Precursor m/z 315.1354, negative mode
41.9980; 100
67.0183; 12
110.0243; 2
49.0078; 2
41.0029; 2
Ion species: [M-H]-
Molecule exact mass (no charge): 316.1423
So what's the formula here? C17H20N2O4
Fragment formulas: 67.0183 C4H3O-; 41.9980 CNO-
Determine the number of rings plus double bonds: 9
Report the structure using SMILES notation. c1(C(=O)NCCNC(=O)c2ccco2)cccc(OCCC)c1
Structure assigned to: N-{2-[(3-propoxybenzoyl)amino]ethyl}-2-furamide
Instrument: Orbitrap ID-X
Energy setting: 60% (normalized)
